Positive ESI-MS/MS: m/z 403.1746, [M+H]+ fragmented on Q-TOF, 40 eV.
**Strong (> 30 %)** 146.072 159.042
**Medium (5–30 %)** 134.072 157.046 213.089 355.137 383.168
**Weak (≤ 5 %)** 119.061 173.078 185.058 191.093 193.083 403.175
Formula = C21H21F3N4O
Rdbe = 12
Groups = amide, benzene ring, pyridine, pyrazole, trifluoromethyl
Smiles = Cc1cnc2c(cnn2CC(=O)NCC2(c3cccc(C(F)(F)F)c3)CCC2)c1
